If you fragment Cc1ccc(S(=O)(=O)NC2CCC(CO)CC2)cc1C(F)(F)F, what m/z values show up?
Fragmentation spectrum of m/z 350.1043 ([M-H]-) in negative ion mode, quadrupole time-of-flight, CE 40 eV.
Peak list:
141.052 135
155.067 73
159.042 265
174.054 997
175.038 92
205.014 236
206.002 115
223.005 136
238.015 637
330.098 84
350.104 999
CCS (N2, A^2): 179.3
